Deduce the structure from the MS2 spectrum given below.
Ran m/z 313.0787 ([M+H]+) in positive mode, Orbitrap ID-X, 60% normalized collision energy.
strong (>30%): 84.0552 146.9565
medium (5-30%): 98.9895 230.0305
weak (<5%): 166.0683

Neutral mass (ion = [M+H]+): 313.0787 - 1.0073 = 312.0714 Da.
Neutral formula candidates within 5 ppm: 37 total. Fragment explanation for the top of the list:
C12H16N4O2S2 -0.1 ppm, 100%
C9H14F2N4O4S +3.3 ppm, 93%
C9H17FN4O3S2 -3.8 ppm, 100%
Tied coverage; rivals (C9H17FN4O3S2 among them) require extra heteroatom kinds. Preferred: C12H16N4O2S2, -0.1 ppm, RDBE 7.
The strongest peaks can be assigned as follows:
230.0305 C9H12NO2S2+, loss of C3H5N3
146.9565 C4H3O2S2+, loss of C8H14N4
84.0552 C3H6N3+, loss of C9H11NO2S2
Suggested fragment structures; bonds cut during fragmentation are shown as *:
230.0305 *C1CCCCN1S(=O)(=O)c1cccs1
146.9565 *S(=O)(=O)c1cccs1
84.0552 *c1nncn1C
What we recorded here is 2-(4-METHYL-4H-1,2,4-TRIAZOL-3-YL)-1-(THIOPHENE-2-SULFONYL)PIPERIDINE, with formula C12H16N4O2S2 and SMILES c1(C2CCCCN2S(=O)(=O)c2cccs2)nncn1C.
Any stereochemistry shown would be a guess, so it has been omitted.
